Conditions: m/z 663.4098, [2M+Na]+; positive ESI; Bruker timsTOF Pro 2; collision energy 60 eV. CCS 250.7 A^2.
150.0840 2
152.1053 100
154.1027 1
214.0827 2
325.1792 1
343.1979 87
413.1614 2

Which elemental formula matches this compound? C18H28N2O3
Major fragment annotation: 152.1053 C7H15NNaO+
Elucidated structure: CCOc1ccccc1CCNC(=O)N1CCCC1C(C)(C)O
